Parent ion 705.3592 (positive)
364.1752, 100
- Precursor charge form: [2M+Na]+
- Which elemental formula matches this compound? C18H23N5O2
- Determine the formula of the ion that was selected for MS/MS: C36H46N10NaO4+
- Which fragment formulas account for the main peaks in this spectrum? 364.1752 C18H23N5NaO2+
- How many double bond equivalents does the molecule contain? 10
- MS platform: Bruker timsTOF Pro 2
- CE: 20 eV
- Collision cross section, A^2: 251.8
